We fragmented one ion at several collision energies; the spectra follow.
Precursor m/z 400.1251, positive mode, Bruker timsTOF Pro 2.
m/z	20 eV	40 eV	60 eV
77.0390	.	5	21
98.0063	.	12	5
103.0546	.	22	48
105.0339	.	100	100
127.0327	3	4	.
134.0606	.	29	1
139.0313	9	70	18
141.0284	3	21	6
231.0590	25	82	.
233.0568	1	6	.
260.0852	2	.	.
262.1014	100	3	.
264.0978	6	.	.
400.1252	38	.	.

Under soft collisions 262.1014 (C13H16N3OS+) leads; under hard collisions 105.0339 (C7H5O+) leads.
Which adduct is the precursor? [M+H]+. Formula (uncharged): C21H22ClN3OS. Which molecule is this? N-{[4-({[1-(2-chlorophenyl)ethyl](methyl)amino}methyl)-1,3-thiazol-2-yl]methyl}benzamide. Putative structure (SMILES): CC(c1ccccc1Cl)N(C)Cc1csc(CNC(=O)c2ccccc2)n1.
